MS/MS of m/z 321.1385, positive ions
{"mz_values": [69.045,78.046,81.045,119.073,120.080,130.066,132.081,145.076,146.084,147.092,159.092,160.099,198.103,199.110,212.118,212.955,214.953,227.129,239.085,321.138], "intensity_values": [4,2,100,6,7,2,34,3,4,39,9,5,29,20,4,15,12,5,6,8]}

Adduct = [M+H]+
Formula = C15H20N4O2S
Fragments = 147.092 C9H11N2+; 132.081 C9H10N+; 81.045 C4H5N2+
Groups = aniline nitrogen; sulfonamide; benzene ring; imidazole
Name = 2-(ethanesulfonyl)-N-[(1H-imidazol-2-yl)methyl]-1,2,3,4-tetrahydroisoquinolin-5-amine
Smiles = CCS(=O)(=O)N1CCc2c(cccc2NCc2ncc[nH]2)C1
Instrument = Bruker timsTOF Pro 2
Collision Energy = 40 eV
Ccs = 167.0
